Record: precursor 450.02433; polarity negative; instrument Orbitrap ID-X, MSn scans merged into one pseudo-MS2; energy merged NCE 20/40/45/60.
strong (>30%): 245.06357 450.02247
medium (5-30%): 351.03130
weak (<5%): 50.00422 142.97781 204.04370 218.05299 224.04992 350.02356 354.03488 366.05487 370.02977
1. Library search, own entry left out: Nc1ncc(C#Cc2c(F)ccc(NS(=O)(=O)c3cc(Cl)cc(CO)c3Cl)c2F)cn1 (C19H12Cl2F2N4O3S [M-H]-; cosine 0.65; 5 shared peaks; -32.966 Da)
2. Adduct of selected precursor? [M-H]-
3. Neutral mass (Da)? 451.0317
4. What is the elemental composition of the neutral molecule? C18H12ClF2N5O3S
5. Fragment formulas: 245.06357 C12H7F2N4-
6. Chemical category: Pyridinesulfonamides
7. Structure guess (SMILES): COc1ncc(Cl)cc1S(=O)(=O)Nc1ccc(F)c(C#Cc2cnc(N)nc2)c1F
8. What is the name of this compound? GCN2iB
